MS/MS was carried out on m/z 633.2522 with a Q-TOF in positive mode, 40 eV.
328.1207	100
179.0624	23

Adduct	[2M+Na]+
Neutral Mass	305.1310
Formula	C14H19N5OS
Fragments	328.1207 C14H19N5NaOS+; 179.0624 C7H12N2NaS+
Smiles	CCc1ncc(NC(=O)NC(C)(C)c2ncc(C)s2)cn1
